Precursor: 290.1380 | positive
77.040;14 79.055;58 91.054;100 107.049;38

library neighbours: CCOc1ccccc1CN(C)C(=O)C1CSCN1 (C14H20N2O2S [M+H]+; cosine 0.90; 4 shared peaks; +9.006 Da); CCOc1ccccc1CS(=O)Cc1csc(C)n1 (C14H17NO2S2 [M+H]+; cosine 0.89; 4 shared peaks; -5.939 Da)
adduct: [M+H]+
formula: C16H19NO4
precursor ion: C16H20NO4+
fragments: 107.049 C7H7O+; 91.054 C7H7+; 79.055 C6H7+
diagnostic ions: 91.054 = benzyl/tropylium; 77.040 = phenyl
smiles: CCOc1ccccc1CNC(=O)C1(C(=O)O)CC=CC1
instrument: Bruker timsTOF Pro 2
collision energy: 60 eV
ccs: 163.8
